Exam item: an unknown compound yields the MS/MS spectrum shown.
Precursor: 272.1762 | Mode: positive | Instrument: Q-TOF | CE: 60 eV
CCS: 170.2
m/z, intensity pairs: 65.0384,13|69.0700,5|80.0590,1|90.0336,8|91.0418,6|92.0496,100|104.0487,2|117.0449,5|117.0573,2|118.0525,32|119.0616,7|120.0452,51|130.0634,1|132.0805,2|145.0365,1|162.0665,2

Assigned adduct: [M+H]+. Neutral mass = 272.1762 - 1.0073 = 271.1689 Da.
Neutral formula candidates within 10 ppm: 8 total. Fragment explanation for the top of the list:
C16H21N3O +1.7 ppm, 98%
C13H22FN3O2 -2.5 ppm, 55%
C14H26NO2P -4.4 ppm, 56%
C9H18FN9 +7.4 ppm, 75%
Taking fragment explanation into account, C16H21N3O ranks highest (+1.7 ppm; RDBE 8).
Given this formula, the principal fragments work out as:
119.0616 C7H7N2+, loss of C9H15NO
118.0525 C7H6N2+, loss of C9H16NO
92.0496 C6H6N+, loss of C10H16N2O
90.0336 C6H4N+, loss of C10H18N2O
65.0384 C5H5+, loss of C11H17N3O
Which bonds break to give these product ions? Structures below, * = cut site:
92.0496 *Nc1cccc(*)c1
90.0336 *Nc1cccc(*)c1
The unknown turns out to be N-[3-(1,3,4-oxadiazol-2-yl)phenyl]cyclooctanamine; its formula is C16H21N3O and its SMILES is c1ccc(-c2nnco2)cc1NC1CCCCCCC1.
